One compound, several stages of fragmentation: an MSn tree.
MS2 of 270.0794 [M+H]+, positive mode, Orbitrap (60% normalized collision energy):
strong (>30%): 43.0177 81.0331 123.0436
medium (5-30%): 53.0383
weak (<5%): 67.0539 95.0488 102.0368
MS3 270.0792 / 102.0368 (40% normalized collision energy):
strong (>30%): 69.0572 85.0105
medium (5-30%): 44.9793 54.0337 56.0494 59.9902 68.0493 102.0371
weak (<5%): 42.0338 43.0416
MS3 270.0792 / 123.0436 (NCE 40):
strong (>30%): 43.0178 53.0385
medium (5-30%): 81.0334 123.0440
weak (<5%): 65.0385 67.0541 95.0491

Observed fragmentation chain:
C12H16NO4S+, minus C8H8O4 gives C4H8NS+
C12H16NO4S+, minus C5H9NO2S gives C7H7O2+
Formula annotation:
C12H15NO4S
What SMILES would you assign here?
Cc1cc(C(=O)NC2(C(=O)O)CCSC2)c(C)o1
